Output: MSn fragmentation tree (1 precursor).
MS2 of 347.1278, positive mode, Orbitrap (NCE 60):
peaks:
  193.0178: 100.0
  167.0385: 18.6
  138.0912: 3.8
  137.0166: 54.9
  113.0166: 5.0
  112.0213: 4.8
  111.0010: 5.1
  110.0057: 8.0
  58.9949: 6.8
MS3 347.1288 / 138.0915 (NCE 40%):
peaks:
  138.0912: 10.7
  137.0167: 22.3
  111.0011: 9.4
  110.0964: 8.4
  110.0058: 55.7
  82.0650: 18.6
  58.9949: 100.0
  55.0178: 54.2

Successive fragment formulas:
C15H19N6O2S+, minus C7H7N5OS gives C8H12NO+
Adduct	[M+H]+
Formula	C15H18N6O2S
Smiles	O=C1CCC(NC(=O)Nc2cn[nH]c2-c2nccs2)C2(CCC2)N1
